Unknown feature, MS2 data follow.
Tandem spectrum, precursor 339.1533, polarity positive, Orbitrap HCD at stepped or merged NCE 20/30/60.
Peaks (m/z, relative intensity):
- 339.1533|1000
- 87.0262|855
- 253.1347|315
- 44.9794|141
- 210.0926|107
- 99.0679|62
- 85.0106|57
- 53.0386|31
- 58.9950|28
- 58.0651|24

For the [M+H]+ case the neutral comes to 339.1533 - 1.0073 = 338.1460 Da.
Formula: C17H23FN2O2S, -1.2 ppm, RDBE 7 (one of 23 candidates at 5 ppm).
Annotated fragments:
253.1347 C13H18FN2O2+, loss of C4H6S
210.0926 C11H13FNO2+, loss of C6H11NS
99.0679 C5H9NO+, loss of C12H15FNOS
87.0262 C4H7S+, loss of C13H17FN2O2
85.0106 C4H5S+, loss of C13H19FN2O2
53.0386 C4H5+, loss of C13H19FN2O2S
44.9794 CHS+, loss of C16H23FN2O2
Substructure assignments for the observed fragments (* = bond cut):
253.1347 *N1CCCN(C(=O)COc2ccccc2F)CC1
87.0262 *C1CCSC1
85.0106 *C1CCSC1
Match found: C17H23FN2O2S / O=C(COc1ccccc1F)N1CCCN(C2CCSC2)CC1
Closely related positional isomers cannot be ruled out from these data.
